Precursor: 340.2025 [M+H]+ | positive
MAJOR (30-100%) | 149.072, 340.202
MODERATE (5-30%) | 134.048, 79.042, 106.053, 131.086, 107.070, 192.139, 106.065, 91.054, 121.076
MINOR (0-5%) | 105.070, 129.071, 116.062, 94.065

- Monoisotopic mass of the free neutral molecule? 339.1947
- Deduce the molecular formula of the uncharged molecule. C20H25N3O2
- Best-matching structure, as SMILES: CC(NC(=O)N1CCOC(CCc2ccccc2)C1)c1ccncc1
- Proposed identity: 2-(2-phenylethyl)-N-[1-(pyridin-4-yl)ethyl]morpholine-4-carboxamide
- MS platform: Bruker timsTOF Pro 2
- CE: stepped 20/40/60 eV
- Collision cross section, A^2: 178.6
